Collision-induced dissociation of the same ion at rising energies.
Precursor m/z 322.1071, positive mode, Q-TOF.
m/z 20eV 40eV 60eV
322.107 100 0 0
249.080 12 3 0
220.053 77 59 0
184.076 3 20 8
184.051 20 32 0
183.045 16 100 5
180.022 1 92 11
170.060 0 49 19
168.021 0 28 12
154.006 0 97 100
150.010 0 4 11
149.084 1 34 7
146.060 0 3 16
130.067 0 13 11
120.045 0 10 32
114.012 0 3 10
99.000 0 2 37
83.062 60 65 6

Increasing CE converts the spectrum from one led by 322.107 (C14H17ClN5O2+) to one led by 154.006 (C7H5ClNO+).
1. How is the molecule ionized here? [M+H]+
2. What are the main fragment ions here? 180.022 C9H7ClNO+, 168.021 C8H7ClNO+, 154.006 C7H5ClNO+, 150.010 C8H5ClN+, 146.060 C9H8NO+, 130.067 C9H8N+, 120.045 C7H6NO+, 114.012 C5H5ClN+
3. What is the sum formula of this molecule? C14H16ClN5O2
4. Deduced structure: c1(Cl)cccc2c1OC(C)CN2Cc1cn(CC(N)=O)nn1
5. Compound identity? 2-{4-[(8-chloro-2-methyl-3,4-dihydro-2H-1,4-benzoxazin-4-yl)methyl]-1H-1,2,3-triazol-1-yl}acetamide
